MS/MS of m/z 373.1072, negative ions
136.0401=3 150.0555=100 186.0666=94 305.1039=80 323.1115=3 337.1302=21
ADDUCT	[M+Cl]-
NEUTRAL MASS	338.1379
FORMULA	C18H18N4O3
PRECURSOR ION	C18H18ClN4O3-
FRAGMENTS	305.1039 C17H13N4O2-, 186.0666 C10H8N3O-, 150.0555 C8H8NO2-
SMILES	COC(=O)c1ccccc1NC(=O)CNCn1cnc2ccccc21
INSTRUMENT	Orbitrap ID-X
COLLISION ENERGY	NCE 20
